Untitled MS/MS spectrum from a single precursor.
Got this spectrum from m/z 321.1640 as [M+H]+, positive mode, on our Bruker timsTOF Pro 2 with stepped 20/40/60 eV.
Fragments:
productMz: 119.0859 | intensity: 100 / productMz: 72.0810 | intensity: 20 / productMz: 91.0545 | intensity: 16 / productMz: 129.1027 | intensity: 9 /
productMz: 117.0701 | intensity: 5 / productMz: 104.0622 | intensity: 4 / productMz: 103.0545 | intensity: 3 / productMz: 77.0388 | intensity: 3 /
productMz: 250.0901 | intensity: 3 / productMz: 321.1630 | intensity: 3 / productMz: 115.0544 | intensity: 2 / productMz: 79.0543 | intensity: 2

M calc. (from [M+H]+): 321.1640 - 1.0073 = 320.1567 Da
Formula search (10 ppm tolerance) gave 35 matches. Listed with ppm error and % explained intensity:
C12H19F3N6O -1.6 ppm, 97%
C17H24N2O2S +2.7 ppm, 100%
C14H20N6O3 -9.3 ppm, 98%
C17H21FN2O3 +9.7 ppm, 98%
m/z 250.0901 is explained by C17H24N2O2S as C13H16NO2S+; no subformula of C14H20N6O3 matches it.
Looks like C17H24N2O2S is the answer: fragments fit, +2.7 ppm, RDBE 7.
Working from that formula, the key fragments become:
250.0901 C13H16NO2S+, loss of pyrrolidine (C4H9N)
129.1027 C6H13N2O+, loss of C11H12OS
119.0859 C9H11+, loss of C8H14N2O2S
117.0701 C9H9+, loss of C8H16N2O2S
104.0622 C8H8+, loss of C9H17N2O2S
103.0545 C8H7+, loss of C9H18N2O2S
91.0545 C7H7+, loss of C10H18N2O2S; benzyl/tropylium
77.0388 C6H5+, loss of C11H20N2O2S; phenyl
72.0810 C4H10N+, loss of C13H15NO2S
This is 2-{[(2,5-dimethylphenyl)methyl]sulfanyl}-N-[2-oxo-2-(pyrrolidin-1-yl)ethyl]acetamide (C17H24N2O2S): Cc1ccc(C)c(CSCC(=O)NCC(=O)N2CCCC2)c1
